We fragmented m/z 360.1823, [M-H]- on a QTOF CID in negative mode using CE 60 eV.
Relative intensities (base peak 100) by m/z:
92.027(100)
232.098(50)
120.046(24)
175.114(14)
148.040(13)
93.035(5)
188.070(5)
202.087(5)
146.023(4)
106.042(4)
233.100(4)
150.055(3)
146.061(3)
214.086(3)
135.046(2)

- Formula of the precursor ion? C20H26NO5-
- Annotate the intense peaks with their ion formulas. 232.098 C13H14NO3-, 175.114 C12H15O-, 148.040 C8H6NO2-, 120.046 C7H6NO-, 92.027 C6H4O-
- Fragment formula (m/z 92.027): C6H4O-
- Name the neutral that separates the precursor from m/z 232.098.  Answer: C7H12O2
- what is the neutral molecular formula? C20H27NO5
- Candidate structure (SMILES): O=C(O)CN(C(=O)c1cccc(OC2CCCCC2)c1)C1CCOCC1
